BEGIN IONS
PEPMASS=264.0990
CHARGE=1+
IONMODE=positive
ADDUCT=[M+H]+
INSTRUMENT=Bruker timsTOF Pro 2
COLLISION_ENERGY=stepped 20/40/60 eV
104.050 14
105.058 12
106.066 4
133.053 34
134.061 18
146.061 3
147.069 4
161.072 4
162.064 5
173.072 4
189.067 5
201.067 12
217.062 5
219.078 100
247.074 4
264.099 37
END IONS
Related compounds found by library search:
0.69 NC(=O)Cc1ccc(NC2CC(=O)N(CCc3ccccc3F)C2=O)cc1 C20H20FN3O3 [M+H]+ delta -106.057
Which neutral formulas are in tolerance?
C10H18NO5P (-2.0 ppm), C12H13N3O4 (+4.2 ppm), C12H14ClN5 (-7.8 ppm); 21 CHNOPSFCl formulas within 10 ppm
Chemical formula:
C12H13N3O4
Major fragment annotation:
219.078 C11H11N2O3+, 201.067 C11H9N2O2+, 134.061 C8H8NO+, 133.053 C8H7NO+, 104.050 C7H6N+
What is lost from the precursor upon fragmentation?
CH3NO (formamide (or NH3 + CO)) to 219.078
Any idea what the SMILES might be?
Cc1ccc2oc(C(=O)NC(CO)C(N)=O)cc2n1
